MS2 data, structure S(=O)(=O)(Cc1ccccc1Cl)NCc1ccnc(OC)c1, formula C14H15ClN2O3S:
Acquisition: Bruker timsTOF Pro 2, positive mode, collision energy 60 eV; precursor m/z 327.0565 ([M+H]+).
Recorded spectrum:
mz = 109.0531, RelativeIntensity = 100 / mz = 137.0718, RelativeIntensity = 50 / mz = 105.0457, RelativeIntensity = 36 / mz = 123.0561, RelativeIntensity = 21 / mz = 94.0297, RelativeIntensity = 16 / mz = 80.0506, RelativeIntensity = 11 / mz = 78.0350, RelativeIntensity = 10 / mz = 95.0615, RelativeIntensity = 10
